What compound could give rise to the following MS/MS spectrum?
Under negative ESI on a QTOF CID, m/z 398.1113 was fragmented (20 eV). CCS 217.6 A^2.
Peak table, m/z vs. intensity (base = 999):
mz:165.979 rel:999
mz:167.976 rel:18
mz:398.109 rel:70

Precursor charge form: [M-H]-. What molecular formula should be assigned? C19H21N5OS2. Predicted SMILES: CCc1cc(N2CCC(NC(=O)c3cnc(-c4ccsc4)s3)CC2)ncn1.
